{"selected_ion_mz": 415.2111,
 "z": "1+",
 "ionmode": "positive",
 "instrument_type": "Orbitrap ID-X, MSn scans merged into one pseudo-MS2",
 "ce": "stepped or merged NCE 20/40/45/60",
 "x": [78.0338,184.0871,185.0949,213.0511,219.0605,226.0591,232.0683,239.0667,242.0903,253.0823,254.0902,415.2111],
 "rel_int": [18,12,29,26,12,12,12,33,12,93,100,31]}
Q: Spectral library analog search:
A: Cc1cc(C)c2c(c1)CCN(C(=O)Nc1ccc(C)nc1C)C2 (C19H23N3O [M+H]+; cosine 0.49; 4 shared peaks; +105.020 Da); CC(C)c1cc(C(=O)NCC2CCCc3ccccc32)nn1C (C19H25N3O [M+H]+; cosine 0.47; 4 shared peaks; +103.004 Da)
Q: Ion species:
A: [M+H]+
Q: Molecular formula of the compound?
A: C23H25F3N4
Q: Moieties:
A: tertiary amine; benzene ring; pyridine; piperidine; trifluoromethyl
Q: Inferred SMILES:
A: FC(F)(F)c1c(CN2CCC(c3ccccc3)CC2)ccn2c(CC3CC3)nnc12
